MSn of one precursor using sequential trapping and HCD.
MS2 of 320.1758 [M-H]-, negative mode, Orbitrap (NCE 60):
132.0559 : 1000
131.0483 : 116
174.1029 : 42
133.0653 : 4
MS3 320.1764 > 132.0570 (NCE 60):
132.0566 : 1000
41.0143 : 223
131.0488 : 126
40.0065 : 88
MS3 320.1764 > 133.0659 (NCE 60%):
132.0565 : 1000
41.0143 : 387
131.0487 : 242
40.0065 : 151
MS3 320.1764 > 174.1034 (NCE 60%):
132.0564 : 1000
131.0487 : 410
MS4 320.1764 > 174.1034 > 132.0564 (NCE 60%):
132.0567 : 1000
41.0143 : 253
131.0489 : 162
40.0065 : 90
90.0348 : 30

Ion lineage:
C20H22N3O- -(C13H16O)-> C7H6N3-
C20H22N3O- -(C11H13N3)-> C9H9O-
C20H22N3O- -(C10H10O)-> C10H12N3- -(C3H6)-> C7H6N3-
Q: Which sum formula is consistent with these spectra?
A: C20H23N3O
Q: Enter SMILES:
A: C=CCc1cccc(CNc2nc3ccccc3n2CCC)c1O
